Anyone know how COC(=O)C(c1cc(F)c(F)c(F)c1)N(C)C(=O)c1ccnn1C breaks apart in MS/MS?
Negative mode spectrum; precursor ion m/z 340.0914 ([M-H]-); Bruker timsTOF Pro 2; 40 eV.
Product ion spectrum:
large [above 30% of base peak]	250.0598 [C12H7F3N3-] 294.0495 [C13H7F3N3O2-]
medium [5-30%]	81.0452 [C4H5N2-]
small [below 5%]	77.0391 93.0458 [C5H5N2-] 199.0556 295.0585
Collision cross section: 168.2
